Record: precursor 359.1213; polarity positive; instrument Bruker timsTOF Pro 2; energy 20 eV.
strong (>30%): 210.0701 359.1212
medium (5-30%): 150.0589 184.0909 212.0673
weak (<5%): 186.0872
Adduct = [M+H]+
Neutral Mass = 358.1133
Precursor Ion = C14H23N4O3S2+
Fragments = 210.0701 C9H12N3OS+; 184.0909 C8H14N3S+; 150.0589 C5H12NO2S+
Formula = C14H22N4O3S2
Rdbe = 6
Groups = sulfone; urea
Name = 3-(5-cyclohexyl-1,3,4-thiadiazol-2-yl)-1-(1,1-dioxo-1lambda6-thian-4-yl)urea
Smiles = O=S1(=O)CCC(NC(=O)Nc2nnc(C3CCCCC3)s2)CC1
